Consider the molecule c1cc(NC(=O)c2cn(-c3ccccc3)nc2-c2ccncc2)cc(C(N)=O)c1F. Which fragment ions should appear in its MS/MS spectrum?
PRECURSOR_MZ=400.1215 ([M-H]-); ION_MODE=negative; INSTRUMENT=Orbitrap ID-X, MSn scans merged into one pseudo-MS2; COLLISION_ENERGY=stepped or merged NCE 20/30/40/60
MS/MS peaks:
40.0191 (6), 41.9982 (12), 116.0505 (100), 118.0409 (11), 143.0609 (3), 179.0259 (3), 220.0878 (25), 332.1342 (10), 357.1156 (8), 400.1212 (29)
